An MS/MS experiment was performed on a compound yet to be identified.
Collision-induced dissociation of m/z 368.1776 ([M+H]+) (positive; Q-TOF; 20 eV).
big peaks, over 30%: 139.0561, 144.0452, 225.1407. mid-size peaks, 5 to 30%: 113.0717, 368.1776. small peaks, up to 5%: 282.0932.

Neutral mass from [M+H]+: 368.1776 - 1.0073 = 367.1703 Da.
Elemental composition C21H22FN3O2 (+2.0 ppm, RDBE 12), picked from 59 formulas within 10 ppm.
How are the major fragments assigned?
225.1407 C12H18FN2O+, loss of C9H5NO
139.0561 C8H8FO+, loss of C13H15N3O
113.0717 C5H9N2O+, loss of C16H14FNO
Fragment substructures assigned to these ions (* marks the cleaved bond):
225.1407 *N1CCN(Cc2ccc(OC)c(F)c2)CC1
139.0561 *Cc1ccc(OC)c(F)c1
113.0717 *C(=O)N1CCN(*)CC1
Formula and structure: C21H22FN3O2; COc1ccc(CN2CCN(C(=O)c3c[nH]c4ccccc34)CC2)cc1F
